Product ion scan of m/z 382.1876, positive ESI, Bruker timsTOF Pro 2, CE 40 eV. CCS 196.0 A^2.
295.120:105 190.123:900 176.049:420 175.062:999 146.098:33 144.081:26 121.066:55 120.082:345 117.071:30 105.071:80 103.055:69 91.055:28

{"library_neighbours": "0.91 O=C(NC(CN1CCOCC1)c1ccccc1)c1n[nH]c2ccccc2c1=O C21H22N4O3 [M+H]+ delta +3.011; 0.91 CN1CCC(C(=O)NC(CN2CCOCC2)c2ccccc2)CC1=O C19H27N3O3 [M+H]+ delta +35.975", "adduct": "[M+H]+", "formula": "C20H23N5O3", "fragments": "295.120 C16H15N4O2+, 190.123 C12H16NO+, 175.062 C8H7N4O+, 120.082 C8H10N+, 105.071 C8H9+", "groups": "amide; tertiary amine; benzene ring; pyridine; morpholine; pyrazole", "smiles": "Cn1ncc2c(O)c(C(=O)NC(CN3CCOCC3)c3ccccc3)cnc21", "name": "4-hydroxy-1-methyl-N-[2-(morpholin-4-yl)-1-phenylethyl]-1H-pyrazolo[3,4-b]pyridine-5-carboxamide"}
